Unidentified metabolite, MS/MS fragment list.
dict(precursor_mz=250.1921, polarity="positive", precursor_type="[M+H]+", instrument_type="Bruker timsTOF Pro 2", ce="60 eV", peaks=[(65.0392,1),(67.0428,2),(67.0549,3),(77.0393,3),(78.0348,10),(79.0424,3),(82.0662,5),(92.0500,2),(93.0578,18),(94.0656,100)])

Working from [M+H]+: M = 250.1921 - 1.0073 = 249.1848 Da.
Within 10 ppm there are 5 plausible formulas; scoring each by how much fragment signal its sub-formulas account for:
C11H24FN3O2 -1.7 ppm, 11%
C14H23N3O +2.9 ppm, 100%
C12H28NO2P -3.8 ppm, 0%
C13H28ClNO -4.5 ppm, 0%
C7H20FN9 +9.0 ppm, 21%
Fragments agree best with C14H23N3O, which has 5 rings plus double bonds and a +2.9 ppm error.
My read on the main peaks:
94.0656 C6H8N+, loss of C8H16N2O
93.0578 C6H7N+, loss of C8H17N2O
82.0662 C5H8N+, loss of C9H16N2O
78.0348 C5H4N+, loss of C9H20N2O
77.0393 C6H5+, loss of C8H19N3O
67.0549 C5H7+, loss of C9H17N3O
Portions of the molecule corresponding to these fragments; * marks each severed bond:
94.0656 *Cc1ccn(C)c1
93.0578 *Cc1ccn(C)c1
82.0662 *c1ccn(C)c1
78.0348 *c1ccn(C)c1
Correct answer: c1(CNC(=O)NC2(C)CCCCC2)ccn(C)c1 with formula C14H23N3O
